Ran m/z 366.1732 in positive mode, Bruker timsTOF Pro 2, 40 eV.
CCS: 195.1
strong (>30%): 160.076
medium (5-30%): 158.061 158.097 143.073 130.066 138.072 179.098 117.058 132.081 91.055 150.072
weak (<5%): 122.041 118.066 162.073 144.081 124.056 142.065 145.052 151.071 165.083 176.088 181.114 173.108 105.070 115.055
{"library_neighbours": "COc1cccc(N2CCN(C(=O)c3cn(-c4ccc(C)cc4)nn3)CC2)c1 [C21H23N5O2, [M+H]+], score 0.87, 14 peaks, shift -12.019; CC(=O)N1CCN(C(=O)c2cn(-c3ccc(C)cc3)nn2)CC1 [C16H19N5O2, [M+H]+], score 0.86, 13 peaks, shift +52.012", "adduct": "[M+H]+", "candidate_formulas": "C20H20FN5O (+2.0 ppm), C11H26ClF2N5O4 (+4.9 ppm), C10H26F2N5O5P (+5.4 ppm), C16H26ClF2N3O2 (-6.1 ppm); 59 CHNOPSFCl formulas within 10 ppm", "formula": "C20H20FN5O", "smiles": "Cc1ccc(-n2cc(C(=O)N3CCN(c4ccccc4F)CC3)nn2)cc1"}
